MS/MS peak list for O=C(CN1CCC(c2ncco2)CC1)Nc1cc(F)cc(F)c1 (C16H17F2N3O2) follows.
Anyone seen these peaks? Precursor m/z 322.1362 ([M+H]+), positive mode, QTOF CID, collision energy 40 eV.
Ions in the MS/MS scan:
# S, above 30% of base peak
96.082 [C6H10N+]	122.061	165.103
# M, 5-30%
94.066
CCS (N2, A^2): 175.9
